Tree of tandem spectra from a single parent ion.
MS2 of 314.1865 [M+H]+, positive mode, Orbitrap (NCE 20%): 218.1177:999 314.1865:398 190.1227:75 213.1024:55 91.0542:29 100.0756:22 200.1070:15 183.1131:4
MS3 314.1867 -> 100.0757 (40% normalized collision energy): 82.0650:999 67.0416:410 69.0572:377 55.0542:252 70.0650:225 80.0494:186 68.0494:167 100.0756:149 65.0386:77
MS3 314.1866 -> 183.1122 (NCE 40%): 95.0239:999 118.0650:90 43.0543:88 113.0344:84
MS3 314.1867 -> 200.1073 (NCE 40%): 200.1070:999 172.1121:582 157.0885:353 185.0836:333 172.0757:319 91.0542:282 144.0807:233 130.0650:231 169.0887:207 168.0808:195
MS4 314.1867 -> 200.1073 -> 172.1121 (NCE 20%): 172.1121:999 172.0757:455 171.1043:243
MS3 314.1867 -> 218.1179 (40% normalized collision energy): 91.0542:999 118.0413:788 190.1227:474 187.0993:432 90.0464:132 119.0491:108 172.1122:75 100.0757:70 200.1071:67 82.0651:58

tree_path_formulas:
C18H24N3O2+ -(C13H14N2O)-> C5H10NO+
C18H24N3O2+ -(C5H10N2O)-> C13H14NO+ -(CO)-> C12H14N+
C18H24N3O2+ -(C5H8N2)-> C13H16NO2+
formula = C18H23N3O2
smiles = c1cc(Cn2nc(C)cc2C)ccc1C(=O)N1CCC(CO)C1
